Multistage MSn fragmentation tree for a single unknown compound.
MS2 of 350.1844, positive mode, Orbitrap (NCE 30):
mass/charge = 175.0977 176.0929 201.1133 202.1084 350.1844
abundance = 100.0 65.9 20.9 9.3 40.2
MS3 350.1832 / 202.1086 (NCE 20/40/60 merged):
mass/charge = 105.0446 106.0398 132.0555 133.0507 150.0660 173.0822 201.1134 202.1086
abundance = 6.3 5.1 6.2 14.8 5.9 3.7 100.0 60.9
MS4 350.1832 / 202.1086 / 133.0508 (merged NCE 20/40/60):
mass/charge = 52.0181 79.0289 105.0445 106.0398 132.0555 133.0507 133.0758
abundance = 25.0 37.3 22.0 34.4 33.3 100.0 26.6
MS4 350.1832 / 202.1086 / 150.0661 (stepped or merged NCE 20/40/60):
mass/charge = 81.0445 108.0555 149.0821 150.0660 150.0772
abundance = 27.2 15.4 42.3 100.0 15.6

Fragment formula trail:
C17H20N9+, minus C7H8N4 gives C10H12N5+, minus C4H7N gives C6H5N4+
Adduct: [M+H]+
Formula: C17H19N9
Smiles: Cc1cc2c(N3CCN(c4ncnc5c4ncn5C)CC3)nccn2n1
